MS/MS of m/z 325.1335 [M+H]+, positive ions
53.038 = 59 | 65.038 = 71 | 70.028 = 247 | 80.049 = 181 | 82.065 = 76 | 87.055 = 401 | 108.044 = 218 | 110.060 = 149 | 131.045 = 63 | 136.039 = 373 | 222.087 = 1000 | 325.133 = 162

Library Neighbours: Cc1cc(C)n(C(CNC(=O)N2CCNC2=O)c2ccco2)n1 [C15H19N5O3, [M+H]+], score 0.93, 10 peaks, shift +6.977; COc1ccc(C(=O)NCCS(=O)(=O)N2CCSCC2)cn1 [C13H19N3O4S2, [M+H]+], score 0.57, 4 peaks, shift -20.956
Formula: C14H20N4O3S
Groups: imide; tertiary amine; urea; thioether; furan
Smiles: O=C1NCCN1C(=O)NCC(c1ccco1)N1CCSCC1
Instrument: Orbitrap ID-X, MSn scans merged into one pseudo-MS2
Collision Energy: stepped or merged NCE 15/20/30/40/60
